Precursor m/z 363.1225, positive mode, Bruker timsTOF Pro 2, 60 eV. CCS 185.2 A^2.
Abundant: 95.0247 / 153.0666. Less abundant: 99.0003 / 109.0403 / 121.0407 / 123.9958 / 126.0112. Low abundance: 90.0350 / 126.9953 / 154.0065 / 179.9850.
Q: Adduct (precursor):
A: [M+H]+
Q: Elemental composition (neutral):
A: C17H19ClN4O3
Q: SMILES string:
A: COCCn1cc(C(=O)Nc2ccc(Cl)c(C(=O)NC3CC3)c2)cn1
